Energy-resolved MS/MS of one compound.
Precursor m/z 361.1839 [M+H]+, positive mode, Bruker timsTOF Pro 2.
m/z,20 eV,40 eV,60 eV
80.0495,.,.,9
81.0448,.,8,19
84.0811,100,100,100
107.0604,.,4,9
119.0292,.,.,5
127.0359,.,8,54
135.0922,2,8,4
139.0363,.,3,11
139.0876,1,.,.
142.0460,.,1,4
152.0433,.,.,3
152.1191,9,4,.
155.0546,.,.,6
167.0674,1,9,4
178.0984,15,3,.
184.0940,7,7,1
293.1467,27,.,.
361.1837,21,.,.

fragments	293.1467 C16H19F2N2O+; 178.0984 C9H12N3O+; 139.0363 C8H5F2+; 127.0359 C7H5F2+; 84.0811 C5H10N+; 81.0448 C4H5N2+
formula	C19H22F2N4O
smiles	O=C(NCC1(c2ccc(F)cc2F)CC1)N1CCCCC1c1cn[nH]c1
